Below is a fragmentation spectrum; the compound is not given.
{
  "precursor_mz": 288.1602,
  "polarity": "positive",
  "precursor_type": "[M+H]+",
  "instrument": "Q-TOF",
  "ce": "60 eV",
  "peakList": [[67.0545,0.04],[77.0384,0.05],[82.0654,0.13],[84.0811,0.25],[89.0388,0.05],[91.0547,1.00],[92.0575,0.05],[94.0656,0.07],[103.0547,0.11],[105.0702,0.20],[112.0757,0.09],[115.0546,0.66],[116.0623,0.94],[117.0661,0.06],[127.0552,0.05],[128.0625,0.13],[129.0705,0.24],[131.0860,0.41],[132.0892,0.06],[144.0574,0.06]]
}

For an [M+H]+ ion, the uncharged species has mass 288.1602 - 1.0073 = 287.1529 Da.
Within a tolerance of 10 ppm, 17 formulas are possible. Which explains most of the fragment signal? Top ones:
C17H21NO3 +2.7 ppm, 96%
C15H18FN5 -5.9 ppm, 93%
C11H22N5O2P +6.3 ppm, 80%
C10H18FN7O2 +8.1 ppm, 80%
C12H19F2N5O -9.9 ppm, 77%
Formula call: C17H21NO3 | +2.7 ppm | RDBE 8
Here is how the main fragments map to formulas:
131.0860 C10H11+, loss of C7H11NO3
129.0705 C10H9+, loss of C7H13NO3
128.0625 C10H8+, loss of C7H14NO3
116.0623 C9H8+, loss of C8H14NO3
115.0546 C9H7+, loss of C8H15NO3
105.0702 C8H9+, loss of C9H13NO3
91.0547 C7H7+, loss of C10H15NO3; benzyl/tropylium
84.0811 C5H10N+, loss of C12H12O3; tetrahydropyridinium (piperidine type)
82.0654 C5H8N+, loss of C12H14O3
Fragment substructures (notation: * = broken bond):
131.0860 *CC=Cc1ccc(C)cc1
129.0705 *CC=Cc1ccc(C)cc1
116.0623 *C=Cc1ccc(C)cc1
115.0546 *C=Cc1ccc(C)cc1
Identified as Cc1ccc(C=CCC(=O)N2CCC(C(=O)O)CC2)cc1 (molecular formula C17H21NO3).
